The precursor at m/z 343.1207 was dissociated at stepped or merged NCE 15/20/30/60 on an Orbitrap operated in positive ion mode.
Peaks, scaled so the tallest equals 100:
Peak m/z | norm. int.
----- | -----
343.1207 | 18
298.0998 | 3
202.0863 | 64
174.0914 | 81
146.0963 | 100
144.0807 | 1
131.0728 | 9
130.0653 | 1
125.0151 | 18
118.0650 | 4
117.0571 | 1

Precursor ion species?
[M+H]+
Deduce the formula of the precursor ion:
C19H20ClN2O2+
What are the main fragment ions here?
202.0863 C12H12NO2+; 174.0914 C11H12NO+; 146.0963 C10H12N+; 131.0728 C9H9N+; 125.0151 C7H6Cl+
Identify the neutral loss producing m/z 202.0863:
C7H8ClN
Motif-indicating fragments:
125.0151 = chlorobenzyl
Determine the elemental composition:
C19H19ClN2O2
How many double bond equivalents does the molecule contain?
11
In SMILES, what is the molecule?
CC1(C)C(=O)N(CC(=O)NCc2ccccc2Cl)c2ccccc21
Proper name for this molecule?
N-[(2-CHLOROPHENYL)METHYL]-2-(3,3-DIMETHYL-2-OXO-2,3-DIHYDRO-1H-INDOL-1-YL)ACETAMIDE
